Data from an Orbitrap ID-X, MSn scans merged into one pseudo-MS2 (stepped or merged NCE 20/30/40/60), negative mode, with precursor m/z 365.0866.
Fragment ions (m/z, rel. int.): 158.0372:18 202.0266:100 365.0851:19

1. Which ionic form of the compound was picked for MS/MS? [M-H]-
2. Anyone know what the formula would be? C17H18O9
3. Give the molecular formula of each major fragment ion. 202.0266 C11H6O4-; 158.0372 C10H6O2-
4. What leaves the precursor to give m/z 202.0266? C6H11O5
5. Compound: Rubinaphthin A
6. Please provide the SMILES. O=C(O)c1cc(OC2OC(CO)C(O)C(O)C2O)c2ccccc2c1O
7. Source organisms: Rubia yunnanensis
